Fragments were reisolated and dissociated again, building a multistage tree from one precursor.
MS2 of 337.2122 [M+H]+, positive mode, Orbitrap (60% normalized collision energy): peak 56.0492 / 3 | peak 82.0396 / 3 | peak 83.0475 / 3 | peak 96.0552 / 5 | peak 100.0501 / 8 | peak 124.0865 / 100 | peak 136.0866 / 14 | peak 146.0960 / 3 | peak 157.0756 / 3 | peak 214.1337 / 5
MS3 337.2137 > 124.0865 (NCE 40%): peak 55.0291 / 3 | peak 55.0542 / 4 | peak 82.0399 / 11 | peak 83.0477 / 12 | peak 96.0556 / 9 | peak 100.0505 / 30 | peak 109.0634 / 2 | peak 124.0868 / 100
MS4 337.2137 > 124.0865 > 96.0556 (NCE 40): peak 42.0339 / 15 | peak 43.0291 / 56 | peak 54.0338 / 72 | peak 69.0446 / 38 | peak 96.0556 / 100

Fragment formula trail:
C19H25N6+ -(C13H15N3)-> C6H10N3+ -(C2H4)-> C4H6N3+
{"formula": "C19H24N6", "smiles": "Cc1ccc(C)c(-n2ncc(NCc3nnc4n3CCCC4)c2C)c1"}
